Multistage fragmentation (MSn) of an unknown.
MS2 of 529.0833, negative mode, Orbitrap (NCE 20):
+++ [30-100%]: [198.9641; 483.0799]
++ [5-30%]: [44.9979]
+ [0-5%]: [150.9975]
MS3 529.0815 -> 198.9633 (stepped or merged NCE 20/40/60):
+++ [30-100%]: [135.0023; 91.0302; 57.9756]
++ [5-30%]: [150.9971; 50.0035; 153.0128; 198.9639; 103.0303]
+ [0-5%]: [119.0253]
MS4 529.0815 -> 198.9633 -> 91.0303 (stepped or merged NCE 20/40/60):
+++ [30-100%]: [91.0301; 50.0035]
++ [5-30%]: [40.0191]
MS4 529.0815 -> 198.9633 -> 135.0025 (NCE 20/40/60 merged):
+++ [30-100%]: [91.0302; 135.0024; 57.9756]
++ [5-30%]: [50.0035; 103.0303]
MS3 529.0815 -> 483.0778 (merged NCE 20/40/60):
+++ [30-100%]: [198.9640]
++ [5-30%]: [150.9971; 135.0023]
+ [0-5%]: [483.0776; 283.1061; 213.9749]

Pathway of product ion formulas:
C21H20F3N4O5S2- -(CH2O2)-> C20H18F3N4O3S2-
Adduct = [M+HCOO]-
Formula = C20H19F3N4O3S2
Smiles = O=C(NCc1cccc(C(F)(F)F)c1)C1CCN(S(=O)(=O)c2cccc3nsnc23)CC1
